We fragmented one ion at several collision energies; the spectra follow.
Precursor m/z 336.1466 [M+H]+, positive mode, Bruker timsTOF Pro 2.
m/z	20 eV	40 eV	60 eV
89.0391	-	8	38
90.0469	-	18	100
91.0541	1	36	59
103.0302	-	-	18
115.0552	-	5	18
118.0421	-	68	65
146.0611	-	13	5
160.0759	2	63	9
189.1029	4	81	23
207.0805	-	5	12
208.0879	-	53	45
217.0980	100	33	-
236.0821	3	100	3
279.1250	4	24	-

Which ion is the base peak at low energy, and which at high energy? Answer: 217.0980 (C12H13N2O2+) and 90.0469 (C7H6+), respectively.
1. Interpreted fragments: 279.1250 C16H15N4O+, 236.0821 C14H10N3O+, 217.0980 C12H13N2O2+, 208.0879 C13H10N3+, 189.1029 C11H13N2O+, 160.0759 C10H10NO+, 146.0611 C9H8NO+, 118.0421 C6H4N3+
2. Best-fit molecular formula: C18H17N5O2
3. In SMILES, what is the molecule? N#Cc1cccnc1NCc1ccc(C(=O)N2CCNC(=O)C2)cc1
